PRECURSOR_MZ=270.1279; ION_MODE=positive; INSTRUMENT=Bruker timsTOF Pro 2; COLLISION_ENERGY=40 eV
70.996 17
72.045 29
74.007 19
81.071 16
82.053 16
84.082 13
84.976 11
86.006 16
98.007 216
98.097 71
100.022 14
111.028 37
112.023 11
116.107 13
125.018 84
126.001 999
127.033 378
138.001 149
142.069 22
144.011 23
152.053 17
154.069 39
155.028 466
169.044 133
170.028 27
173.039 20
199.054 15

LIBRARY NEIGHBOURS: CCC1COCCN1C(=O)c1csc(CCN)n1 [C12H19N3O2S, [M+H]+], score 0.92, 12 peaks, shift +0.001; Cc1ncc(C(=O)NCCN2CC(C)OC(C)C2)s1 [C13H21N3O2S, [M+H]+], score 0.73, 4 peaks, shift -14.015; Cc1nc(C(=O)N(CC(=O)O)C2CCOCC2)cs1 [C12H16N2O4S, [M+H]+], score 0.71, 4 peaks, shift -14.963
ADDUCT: [M+H]+
NEUTRAL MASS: 269.1198
FORMULA: C12H19N3O2S
FRAGMENTS: 155.028 C6H7N2OS+, 138.001 C6H4NOS+, 127.033 C5H7N2S+, 126.001 C5H4NOS+, 98.007 C4H4NS+
SMILES: CC1(C)CN(C(=O)c2csc(CCN)n2)CCO1
